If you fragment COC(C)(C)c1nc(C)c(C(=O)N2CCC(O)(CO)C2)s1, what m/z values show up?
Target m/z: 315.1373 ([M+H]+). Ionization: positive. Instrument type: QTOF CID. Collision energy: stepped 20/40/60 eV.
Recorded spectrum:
85.012 (3), 138.038 (4, C7H8NS+), 140.054 (6, C7H10NS+), 166.033 (14, C8H8NOS+), 198.059 (3, C9H12NO2S+), 283.113 (100, C13H19N2O3S+), 315.138 (3, C14H23N2O4S+)
Ion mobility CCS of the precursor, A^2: 178.0
